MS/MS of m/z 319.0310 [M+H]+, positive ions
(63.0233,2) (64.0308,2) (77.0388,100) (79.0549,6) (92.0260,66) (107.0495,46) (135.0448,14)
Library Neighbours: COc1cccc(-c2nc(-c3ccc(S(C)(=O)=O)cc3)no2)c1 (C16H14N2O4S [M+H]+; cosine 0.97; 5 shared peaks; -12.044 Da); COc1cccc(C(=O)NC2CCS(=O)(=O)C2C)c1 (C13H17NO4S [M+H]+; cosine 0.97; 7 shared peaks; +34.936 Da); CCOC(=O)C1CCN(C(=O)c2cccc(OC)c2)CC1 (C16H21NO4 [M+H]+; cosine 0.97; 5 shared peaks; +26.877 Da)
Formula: C15H11ClN2O2S
Fragments: 135.0448 C8H7O2+; 107.0495 C7H7O+; 77.0388 C6H5+
Diagnostic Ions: 135.0448 = methylenedioxybenzyl or methoxybenzoyl, 77.0388 = phenyl
Groups: amide, methoxy, benzene ring, thiazole, aryl chloride
Smiles: COc1cccc(C(=O)Nc2nc3ccc(Cl)cc3s2)c1
Instrument: Bruker timsTOF Pro 2
Collision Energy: 60 eV
Ccs: 172.8
